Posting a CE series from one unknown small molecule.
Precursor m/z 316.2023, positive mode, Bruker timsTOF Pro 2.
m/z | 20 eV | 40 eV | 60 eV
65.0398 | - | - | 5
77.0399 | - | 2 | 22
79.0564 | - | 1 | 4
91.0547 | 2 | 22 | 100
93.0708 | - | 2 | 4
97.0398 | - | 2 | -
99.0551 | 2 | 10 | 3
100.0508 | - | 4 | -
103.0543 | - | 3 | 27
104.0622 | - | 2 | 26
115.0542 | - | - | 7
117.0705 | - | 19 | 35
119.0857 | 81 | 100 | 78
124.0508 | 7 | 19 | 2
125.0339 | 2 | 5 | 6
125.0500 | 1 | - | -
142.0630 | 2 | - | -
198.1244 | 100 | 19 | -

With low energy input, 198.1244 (C9H16N3O2+) is the prominent product ion; with high energy input, 91.0547 (C7H7+) is.
The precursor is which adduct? [M+H]+
Proposed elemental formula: C18H25N3O2
Compound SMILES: Cc1nnc(CC(=O)N(CC(C)C)C(C)c2ccccc2C)o1
